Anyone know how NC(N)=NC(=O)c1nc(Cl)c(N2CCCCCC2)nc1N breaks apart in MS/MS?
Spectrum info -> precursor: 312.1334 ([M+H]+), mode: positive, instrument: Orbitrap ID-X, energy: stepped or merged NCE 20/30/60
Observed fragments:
strong (>30%): 312.1338 [C12H19ClN7O+] 271.0956 [C9H14ClN7O+] 183.0684 129.0213
medium (5-30%): 253.0851 [C11H14ClN4O+] 227.1060 [C10H16ClN4+]
weak (<5%): 147.0917 55.0542 [C4H7+]
